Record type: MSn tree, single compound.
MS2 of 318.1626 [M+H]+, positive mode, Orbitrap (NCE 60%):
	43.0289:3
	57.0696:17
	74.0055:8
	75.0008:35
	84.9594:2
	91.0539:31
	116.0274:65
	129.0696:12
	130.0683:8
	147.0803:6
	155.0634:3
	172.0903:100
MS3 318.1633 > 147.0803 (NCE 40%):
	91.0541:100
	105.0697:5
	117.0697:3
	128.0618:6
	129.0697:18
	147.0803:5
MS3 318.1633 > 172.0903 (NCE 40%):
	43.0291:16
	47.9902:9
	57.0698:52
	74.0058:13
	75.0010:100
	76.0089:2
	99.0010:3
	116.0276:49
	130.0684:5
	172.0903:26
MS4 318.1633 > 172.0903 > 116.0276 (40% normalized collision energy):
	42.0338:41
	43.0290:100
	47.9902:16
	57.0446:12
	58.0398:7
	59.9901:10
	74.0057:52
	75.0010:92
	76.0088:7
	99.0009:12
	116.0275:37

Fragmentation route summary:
C17H24N3OS+ -(C7H13N3S)-> C10H11O+
C17H24N3OS+ -(C10H10O)-> C7H14N3S+ -(C4H8)-> C3H6N3S+
Which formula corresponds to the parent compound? C17H23N3OS. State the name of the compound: N-[5-(2,2-dimethylpropyl)-1,3,4-thiadiazol-2-yl]-4-phenylbutanamide. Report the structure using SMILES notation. CC(C)(C)Cc1nnc(NC(=O)CCCc2ccccc2)s1.
